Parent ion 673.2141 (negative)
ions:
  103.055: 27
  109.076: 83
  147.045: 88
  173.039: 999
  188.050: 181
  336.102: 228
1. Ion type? [2M-H]-
2. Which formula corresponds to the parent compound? C15H19N3O4S
3. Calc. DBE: 8
4. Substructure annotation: carboxylic acid, sulfonamide, benzene ring, imidazole
5. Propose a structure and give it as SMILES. CCn1cc(S(=O)(=O)NC(Cc2ccccc2)C(=O)O)nc1C
6. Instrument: Bruker timsTOF Pro 2
7. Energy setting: 60 eV
8. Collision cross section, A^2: 254.8
